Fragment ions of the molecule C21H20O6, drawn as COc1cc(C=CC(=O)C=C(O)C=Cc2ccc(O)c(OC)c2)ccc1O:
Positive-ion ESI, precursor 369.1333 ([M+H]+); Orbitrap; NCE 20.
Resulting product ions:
mz|rel. int.|Ion
151.0753|9|C9H11O2+
161.0596|10|C10H9O2+
175.0754|17|C11H11O2+
177.0546|100|C10H9O3+
219.0651|8|C12H11O4+
245.0806|17|C14H13O4+
285.1120|63|
369.1326|17|C21H21O6+
